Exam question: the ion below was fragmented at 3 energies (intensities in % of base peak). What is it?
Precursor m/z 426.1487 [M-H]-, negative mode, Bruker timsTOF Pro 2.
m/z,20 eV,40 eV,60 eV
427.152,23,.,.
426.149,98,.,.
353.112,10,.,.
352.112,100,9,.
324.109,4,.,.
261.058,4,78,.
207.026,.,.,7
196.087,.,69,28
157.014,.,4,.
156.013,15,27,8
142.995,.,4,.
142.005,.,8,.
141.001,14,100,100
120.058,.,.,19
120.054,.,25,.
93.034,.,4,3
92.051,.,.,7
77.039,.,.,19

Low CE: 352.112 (C19H18N3O2S-) most intense. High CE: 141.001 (C6H5O2S-) most intense.
fragments: 352.112 C19H18N3O2S-; 156.013 C6H6NO2S-; 141.001 C6H5O2S-; 77.039 C6H5-
formula: C22H25N3O4S
smiles: O=C(OCC)C(NS(=O)(=O)c1ccccc1)c1c(C)nn(Cc2ccccc2)c1C
